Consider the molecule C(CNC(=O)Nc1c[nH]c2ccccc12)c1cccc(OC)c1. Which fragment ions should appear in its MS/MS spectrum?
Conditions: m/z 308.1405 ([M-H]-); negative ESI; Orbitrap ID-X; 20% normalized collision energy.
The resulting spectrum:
308.142 100 C18H18N3O2-
131.062 35 C8H7N2-
174.068 5 C9H8N3O-
162.056 5 C9H8NO2-
119.050 2 C8H7O-
